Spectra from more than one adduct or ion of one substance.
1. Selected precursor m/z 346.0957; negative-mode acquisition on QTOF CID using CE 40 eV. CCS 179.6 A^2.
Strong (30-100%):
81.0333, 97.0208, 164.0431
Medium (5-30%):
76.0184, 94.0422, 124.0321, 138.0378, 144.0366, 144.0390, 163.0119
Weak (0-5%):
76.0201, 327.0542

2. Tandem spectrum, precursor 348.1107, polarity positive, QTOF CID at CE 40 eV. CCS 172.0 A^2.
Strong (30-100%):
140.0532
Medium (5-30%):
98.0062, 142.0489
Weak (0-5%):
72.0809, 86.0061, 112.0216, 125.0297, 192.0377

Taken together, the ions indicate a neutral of 347.1030 from 346.0957 as [M-H]-, 347.1034 from 348.1107 as [M+H]+.
- What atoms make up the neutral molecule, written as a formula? C13H16F3N5OS
- Base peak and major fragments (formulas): from the [M+H]+ precursor, 140.0532 C7H10NS+
- What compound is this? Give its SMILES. C(C)(CC)(NC(=O)Nc1cnn(CC(F)(F)F)c1)c1nccs1
